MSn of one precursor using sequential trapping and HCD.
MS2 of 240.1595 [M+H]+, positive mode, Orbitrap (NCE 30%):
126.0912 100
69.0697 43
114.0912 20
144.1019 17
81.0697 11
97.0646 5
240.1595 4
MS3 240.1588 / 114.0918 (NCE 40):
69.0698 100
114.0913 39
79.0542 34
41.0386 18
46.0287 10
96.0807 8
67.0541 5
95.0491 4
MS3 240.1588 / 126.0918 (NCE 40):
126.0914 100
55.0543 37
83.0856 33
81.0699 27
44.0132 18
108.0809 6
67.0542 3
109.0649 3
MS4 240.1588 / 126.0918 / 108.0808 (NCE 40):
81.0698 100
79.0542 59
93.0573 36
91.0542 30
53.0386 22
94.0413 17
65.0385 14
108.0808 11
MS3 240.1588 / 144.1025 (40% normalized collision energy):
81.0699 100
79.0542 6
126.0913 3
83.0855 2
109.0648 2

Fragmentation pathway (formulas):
C13H22NO3+, minus C7H10O2 gives C6H12NO+
C13H22NO3+, minus C6H10O2 gives C7H12NO+, minus H2O gives C7H10N+
C13H22NO3+, minus C6H8O gives C7H14NO2+
Formula	C13H21NO3
Smiles	O=C(O)C1CCC(NC(=O)C2CCCC2)CC1
Name	4-cyclopentaneamidocyclohexane-1-carboxylic acid
